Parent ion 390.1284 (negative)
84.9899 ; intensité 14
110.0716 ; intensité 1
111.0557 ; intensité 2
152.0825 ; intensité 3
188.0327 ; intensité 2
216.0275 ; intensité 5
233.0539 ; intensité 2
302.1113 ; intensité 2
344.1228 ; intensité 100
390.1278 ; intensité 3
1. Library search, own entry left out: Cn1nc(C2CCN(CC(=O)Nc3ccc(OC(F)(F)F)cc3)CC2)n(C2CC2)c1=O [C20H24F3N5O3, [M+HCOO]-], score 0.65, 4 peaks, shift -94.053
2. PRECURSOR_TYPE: [M+HCOO]-
3. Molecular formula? C15H18F3N3O3
4. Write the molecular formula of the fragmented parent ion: C16H19F3N3O5-
5. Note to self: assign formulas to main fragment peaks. 344.1228 C15H17F3N3O3-, 216.0275 C9H5F3NO2-, 84.9899 CF3O-
6. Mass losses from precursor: CH2O2 (formic acid from the adduct) to 344.1228
7. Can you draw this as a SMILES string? FC(F)(F)Oc1cccc(CNC(=O)NC2CCN(C(C)=O)C2)c1
8. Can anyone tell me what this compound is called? 3-[(3R)-1-acetylpyrrolidin-3-yl]-1-{[3-(trifluoromethoxy)phenyl]methyl}urea
9. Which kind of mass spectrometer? Bruker timsTOF Pro 2
10. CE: stepped 20/40/60 eV
11. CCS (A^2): 203.1
